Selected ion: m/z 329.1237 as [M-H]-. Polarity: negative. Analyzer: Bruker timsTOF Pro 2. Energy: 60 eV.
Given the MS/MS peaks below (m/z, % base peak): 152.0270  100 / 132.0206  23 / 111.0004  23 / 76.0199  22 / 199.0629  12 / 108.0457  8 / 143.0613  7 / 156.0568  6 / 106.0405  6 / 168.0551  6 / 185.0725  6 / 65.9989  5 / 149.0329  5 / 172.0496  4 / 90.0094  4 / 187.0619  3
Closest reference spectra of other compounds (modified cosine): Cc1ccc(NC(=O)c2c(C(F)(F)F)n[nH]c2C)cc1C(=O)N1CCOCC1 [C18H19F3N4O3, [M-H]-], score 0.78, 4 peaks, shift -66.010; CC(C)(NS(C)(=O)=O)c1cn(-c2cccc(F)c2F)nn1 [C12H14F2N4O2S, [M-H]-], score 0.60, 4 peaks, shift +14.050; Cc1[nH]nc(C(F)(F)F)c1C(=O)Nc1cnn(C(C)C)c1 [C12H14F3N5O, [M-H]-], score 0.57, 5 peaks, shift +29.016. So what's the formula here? C14H17F3N4O2. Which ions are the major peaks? 199.0629 C10H7N4O-; 152.0270 C6H3FN3O-; 108.0457 C6H6NO-. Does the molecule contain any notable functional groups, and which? amide; lactam; pyrazole; trifluoromethyl. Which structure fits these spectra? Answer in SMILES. Cc1[nH]nc(C(F)(F)F)c1C(=O)NC1CCC(=O)NC12CCC2.
